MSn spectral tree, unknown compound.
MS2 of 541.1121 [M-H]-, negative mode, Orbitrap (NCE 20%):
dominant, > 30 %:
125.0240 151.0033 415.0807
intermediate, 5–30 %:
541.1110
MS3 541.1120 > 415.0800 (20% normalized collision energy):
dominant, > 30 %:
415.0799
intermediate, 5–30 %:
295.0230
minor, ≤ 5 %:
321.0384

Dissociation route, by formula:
C30H21O10- -(C6H6O3)-> C24H15O7-
- What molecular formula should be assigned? C30H22O10
- Proposed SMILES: O=C1CC(c2ccc(O)cc2)Oc2c1c(O)cc(O)c2C1C(=O)c2c(O)cc(O)cc2OC1c1ccc(O)cc1
